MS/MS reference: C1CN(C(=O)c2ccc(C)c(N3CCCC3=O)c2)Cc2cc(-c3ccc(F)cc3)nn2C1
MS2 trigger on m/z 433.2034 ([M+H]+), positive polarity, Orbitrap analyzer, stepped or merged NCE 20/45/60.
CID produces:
91.0540; 0.067 | 131.0854; 0.021 | 146.0598; 0.026 | 146.0962; 0.033 | 174.0913; 0.174 | 192.1017; 0.022 | 202.0863; 1.000 | 220.0970; 0.031 | 433.2029; 0.608
